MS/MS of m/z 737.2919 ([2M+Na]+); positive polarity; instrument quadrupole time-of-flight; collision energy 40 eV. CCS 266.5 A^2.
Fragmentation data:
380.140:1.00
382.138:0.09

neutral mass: 357.1511
formula: C19H23N3O2S
